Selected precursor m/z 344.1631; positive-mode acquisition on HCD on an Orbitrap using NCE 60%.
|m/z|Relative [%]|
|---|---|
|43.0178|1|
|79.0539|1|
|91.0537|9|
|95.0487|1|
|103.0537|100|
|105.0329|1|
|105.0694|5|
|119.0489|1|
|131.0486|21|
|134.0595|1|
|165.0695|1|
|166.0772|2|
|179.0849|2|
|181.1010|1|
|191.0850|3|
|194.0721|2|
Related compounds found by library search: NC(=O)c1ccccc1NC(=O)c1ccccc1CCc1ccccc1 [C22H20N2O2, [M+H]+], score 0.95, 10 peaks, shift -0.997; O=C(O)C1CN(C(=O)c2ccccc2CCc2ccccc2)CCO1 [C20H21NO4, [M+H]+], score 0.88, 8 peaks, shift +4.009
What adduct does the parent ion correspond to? [M+H]+
Which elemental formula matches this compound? C23H21NO2
Identify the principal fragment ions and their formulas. 191.0850 C15H11+, 131.0486 C9H7O+, 105.0694 C8H9+, 103.0537 C8H7+, 91.0537 C7H7+
Hallmark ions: 91.0537 = benzyl/tropylium
What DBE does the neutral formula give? 14
Present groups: amide; ketone; benzene ring
Q: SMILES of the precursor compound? c1(CCc2ccccc2)ccccc1C(=O)Nc1cccc(C(C)=O)c1
